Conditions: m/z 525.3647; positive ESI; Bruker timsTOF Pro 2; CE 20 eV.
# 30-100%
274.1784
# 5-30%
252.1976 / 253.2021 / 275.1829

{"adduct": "[2M+Na]+", "formula": "C15H25NO2", "fragments": "274.1784 C15H25NNaO2+"}
